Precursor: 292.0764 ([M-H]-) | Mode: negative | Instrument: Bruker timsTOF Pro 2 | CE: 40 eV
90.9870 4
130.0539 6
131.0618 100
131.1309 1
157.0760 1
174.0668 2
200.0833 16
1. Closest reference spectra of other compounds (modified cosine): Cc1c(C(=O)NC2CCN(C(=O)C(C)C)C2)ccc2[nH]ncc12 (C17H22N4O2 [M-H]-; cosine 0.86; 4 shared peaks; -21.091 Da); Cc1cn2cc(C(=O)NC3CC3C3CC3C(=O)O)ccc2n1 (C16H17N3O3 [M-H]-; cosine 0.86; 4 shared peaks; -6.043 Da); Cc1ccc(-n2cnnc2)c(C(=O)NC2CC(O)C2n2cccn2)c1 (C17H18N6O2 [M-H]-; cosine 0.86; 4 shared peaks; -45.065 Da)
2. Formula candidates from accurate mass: C13H15N3O3S (+0.9 ppm), C11H17FNO5P (+2.9 ppm), C12H20ClNO3S (-5.3 ppm), C14H16NO4P (+6.8 ppm); 43 CHNOPSFCl formulas within 10 ppm
3. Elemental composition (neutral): C13H15N3O3S
4. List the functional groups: amide, sulfone, benzene ring, pyrazole
5. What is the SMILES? Cc1ccc2[nH]nc(C(=O)N3CCS(=O)(=O)CC3)c2c1
6. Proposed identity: 4-(5-methyl-1H-indazole-3-carbonyl)-1lambda6-thiomorpholine-1,1-dione
